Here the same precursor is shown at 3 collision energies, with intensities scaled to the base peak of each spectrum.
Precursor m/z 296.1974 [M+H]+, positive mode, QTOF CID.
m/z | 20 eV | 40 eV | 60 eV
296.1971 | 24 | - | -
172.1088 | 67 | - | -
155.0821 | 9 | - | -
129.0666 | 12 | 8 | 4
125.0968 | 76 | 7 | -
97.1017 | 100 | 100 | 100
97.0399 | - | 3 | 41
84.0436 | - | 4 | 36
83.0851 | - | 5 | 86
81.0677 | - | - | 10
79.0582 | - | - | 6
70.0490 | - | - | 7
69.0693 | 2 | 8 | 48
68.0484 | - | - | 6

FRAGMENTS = 172.1088 C7H14N3O2+; 129.0666 C5H9N2O2+; 125.0968 C8H13O+; 97.1017 C7H13+; 97.0399 C4H5N2O+; 84.0436 C4H6NO+; 83.0851 C6H11+; 81.0677 C6H9+
FORMULA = C15H25N3O3
SMILES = COCCc1noc(C(C)NC(=O)CC2CCCCC2)n1
